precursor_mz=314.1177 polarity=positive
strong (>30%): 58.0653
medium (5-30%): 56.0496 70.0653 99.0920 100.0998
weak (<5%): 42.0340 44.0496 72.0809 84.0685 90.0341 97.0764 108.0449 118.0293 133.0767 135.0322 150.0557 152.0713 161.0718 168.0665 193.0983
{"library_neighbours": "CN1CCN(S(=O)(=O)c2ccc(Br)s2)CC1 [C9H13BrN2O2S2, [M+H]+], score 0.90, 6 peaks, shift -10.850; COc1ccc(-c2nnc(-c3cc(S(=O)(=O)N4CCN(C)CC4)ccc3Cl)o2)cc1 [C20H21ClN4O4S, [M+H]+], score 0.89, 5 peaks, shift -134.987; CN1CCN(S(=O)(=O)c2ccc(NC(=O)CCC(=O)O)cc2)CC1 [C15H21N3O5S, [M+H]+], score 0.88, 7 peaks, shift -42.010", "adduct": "[M+H]+", "neutral_mass": "313.1096", "formula": "C13H19N3O4S", "smiles": "COC(=O)c1ccc(S(=O)(=O)N2CCN(C)CC2)nc1C", "instrument": "Orbitrap ID-X", "collision_energy": "NCE 45"}
